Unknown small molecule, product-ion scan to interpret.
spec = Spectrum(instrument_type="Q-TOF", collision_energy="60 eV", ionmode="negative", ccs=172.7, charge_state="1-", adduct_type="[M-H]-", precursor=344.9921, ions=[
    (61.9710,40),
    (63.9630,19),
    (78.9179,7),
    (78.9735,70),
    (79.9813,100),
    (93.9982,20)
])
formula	C12H15BrN2O3S
smiles	NS(=O)(=O)CCNC(=O)C1(c2ccc(Br)cc2)CC1
